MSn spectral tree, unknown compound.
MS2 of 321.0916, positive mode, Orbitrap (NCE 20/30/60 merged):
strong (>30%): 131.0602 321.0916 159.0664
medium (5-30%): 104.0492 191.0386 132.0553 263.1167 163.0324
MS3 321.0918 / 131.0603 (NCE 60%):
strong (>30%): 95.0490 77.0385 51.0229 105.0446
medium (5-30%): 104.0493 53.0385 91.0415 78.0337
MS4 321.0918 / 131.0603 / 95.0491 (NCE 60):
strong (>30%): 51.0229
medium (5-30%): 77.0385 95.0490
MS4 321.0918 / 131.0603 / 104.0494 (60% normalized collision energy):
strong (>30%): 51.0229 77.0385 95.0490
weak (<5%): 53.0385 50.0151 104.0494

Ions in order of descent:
C16H13N6S+, minus C8H6N4S gives C8H7N2+, minus CHN gives C7H6N+
Which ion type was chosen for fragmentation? [M+H]+
Composition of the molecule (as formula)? C16H12N6S
Structural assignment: c1ccc2[nH]c(CSc3n[nH]c4nc5ccccc5n34)nc2c1
